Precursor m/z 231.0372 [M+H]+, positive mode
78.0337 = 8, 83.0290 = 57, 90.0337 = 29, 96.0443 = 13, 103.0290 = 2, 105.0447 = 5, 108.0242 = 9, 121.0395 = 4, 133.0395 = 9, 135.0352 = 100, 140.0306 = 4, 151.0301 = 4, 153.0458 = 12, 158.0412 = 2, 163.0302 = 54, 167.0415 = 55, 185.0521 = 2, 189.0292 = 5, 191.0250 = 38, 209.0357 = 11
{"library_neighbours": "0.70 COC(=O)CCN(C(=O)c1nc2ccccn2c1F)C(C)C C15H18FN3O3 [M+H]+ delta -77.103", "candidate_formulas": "C9H5F3N2O2 (-1.7 ppm), C6H12ClFN2O2S (+3.1 ppm), C10H9F2O2P (-3.9 ppm); 11 CHNOPSFCl formulas within 5 ppm", "formula": "C9H5F3N2O2", "fragments": "191.0250 C9H4FN2O2+, 167.0415 C8H5F2N2+, 163.0302 C8H4FN2O+", "groups": "carboxylic acid; pyridine; imidazole; trifluoromethyl", "smiles": "O=C(O)c1c(C(F)(F)F)nc2ccccn12", "instrument": "Orbitrap ID-X", "collision_energy": "NCE 60"}
